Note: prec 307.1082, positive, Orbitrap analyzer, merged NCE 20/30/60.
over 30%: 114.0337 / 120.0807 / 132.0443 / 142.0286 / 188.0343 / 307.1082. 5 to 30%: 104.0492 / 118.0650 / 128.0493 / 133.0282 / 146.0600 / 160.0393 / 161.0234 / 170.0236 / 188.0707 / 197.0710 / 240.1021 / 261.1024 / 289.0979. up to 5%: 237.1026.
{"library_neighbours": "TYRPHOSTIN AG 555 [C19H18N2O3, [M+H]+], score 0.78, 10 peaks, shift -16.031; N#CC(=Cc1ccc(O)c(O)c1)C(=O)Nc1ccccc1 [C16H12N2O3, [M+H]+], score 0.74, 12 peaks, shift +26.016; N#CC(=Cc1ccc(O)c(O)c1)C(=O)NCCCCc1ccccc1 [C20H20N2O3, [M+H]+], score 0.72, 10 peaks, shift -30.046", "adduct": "[M+H]+", "neutral_mass": "306.1004", "formula": "C18H14N2O3", "fragments": "188.0343 C10H6NO3+, 142.0286 C9H4NO+, 120.0807 C8H10N+", "class": "Cinnamic acids and derivatives / Hydroxycinnamic acids and derivatives", "name": "Tyrphostin AG 528", "smiles": "N#CC(=Cc1ccc(O)c(O)c1)C(=O)N1CCc2ccccc21"}
